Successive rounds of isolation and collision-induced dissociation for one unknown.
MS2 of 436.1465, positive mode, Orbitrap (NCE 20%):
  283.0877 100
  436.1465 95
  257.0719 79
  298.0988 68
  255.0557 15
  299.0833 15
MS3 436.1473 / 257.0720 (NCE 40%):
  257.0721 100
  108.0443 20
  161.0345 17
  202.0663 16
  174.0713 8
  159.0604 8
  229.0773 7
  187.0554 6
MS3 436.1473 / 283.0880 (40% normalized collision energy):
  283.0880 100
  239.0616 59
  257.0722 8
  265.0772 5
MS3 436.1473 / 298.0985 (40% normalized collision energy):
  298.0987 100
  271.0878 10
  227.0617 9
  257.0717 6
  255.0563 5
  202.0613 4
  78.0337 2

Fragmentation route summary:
C24H20F2N3O3+, minus C10H10FNO gives C14H10FN2O2+
C24H20F2N3O3+, minus C8H8FNO gives C16H12FN2O2+
C24H20F2N3O3+, minus C8H7FO gives C16H13FN3O2+
{"adduct": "[M+H]+", "formula": "C24H19F2N3O3", "smiles": "Cc1noc2nc(-c3ccc(F)cc3)cc(C(=O)N3CCOC(c4cccc(F)c4)C3)c12"}
